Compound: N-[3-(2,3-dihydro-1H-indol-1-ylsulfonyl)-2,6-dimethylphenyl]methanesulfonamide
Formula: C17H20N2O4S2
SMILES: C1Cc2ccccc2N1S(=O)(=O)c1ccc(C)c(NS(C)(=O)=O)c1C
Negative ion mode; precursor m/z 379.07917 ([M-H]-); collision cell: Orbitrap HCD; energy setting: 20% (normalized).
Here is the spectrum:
strong (>30%): 379.07696 197.05008
medium (5-30%): 150.05482 78.98510 261.01135 108.04452 200.03702 212.03659
